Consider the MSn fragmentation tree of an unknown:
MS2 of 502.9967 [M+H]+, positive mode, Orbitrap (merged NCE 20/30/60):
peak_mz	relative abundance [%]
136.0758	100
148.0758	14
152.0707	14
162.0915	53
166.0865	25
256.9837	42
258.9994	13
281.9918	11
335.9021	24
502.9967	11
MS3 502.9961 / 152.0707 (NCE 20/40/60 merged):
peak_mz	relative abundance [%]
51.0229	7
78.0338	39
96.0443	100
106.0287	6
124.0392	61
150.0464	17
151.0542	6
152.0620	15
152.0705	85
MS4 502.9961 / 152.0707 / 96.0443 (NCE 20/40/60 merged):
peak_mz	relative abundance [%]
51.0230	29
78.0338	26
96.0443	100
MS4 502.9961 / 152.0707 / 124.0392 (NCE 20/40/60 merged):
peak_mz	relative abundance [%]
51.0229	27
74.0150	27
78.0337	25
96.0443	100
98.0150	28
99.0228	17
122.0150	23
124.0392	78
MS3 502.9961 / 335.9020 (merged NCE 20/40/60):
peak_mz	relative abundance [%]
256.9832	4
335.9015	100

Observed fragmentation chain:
C22H21Br2N2O2+, minus C14H11Br2N gives C8H10NO2+, minus C3H4O gives C5H6NO+
C22H21Br2N2O2+, minus C14H11Br2N gives C8H10NO2+, minus C2H4 gives C6H6NO2+
C22H21Br2N2O2+, minus C9H13NO2 gives C13H8Br2N+
formula: C22H20Br2N2O2
smiles: COc1cccc(NCC(O)Cn2c3ccc(Br)cc3c3cc(Br)ccc32)c1
name: P7C3-OMe
